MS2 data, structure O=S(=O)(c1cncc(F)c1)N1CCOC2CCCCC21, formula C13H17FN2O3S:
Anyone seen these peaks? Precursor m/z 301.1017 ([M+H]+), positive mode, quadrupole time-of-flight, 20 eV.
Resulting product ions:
138.092(12); 140.107(100); 162.002(10); 301.102(45)
